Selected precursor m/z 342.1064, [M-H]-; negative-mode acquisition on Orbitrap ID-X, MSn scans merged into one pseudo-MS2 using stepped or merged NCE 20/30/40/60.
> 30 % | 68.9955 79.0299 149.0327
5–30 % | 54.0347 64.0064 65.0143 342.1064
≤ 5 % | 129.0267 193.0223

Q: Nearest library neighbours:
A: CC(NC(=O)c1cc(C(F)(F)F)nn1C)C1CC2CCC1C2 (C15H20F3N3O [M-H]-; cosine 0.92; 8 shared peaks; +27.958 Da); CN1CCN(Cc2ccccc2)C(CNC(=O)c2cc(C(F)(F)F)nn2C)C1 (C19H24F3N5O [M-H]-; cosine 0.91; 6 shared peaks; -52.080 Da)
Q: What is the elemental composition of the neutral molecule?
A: C15H16F3N3O3
Q: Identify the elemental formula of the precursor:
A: C15H15F3N3O3-
Q: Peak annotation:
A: 149.0327 C5H4F3N2-, 79.0299 C4H3N2-, 68.9955 CF3-
Q: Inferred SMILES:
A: COc1ccc(CNC(=O)c2cc(C(F)(F)F)nn2C)c(OC)c1
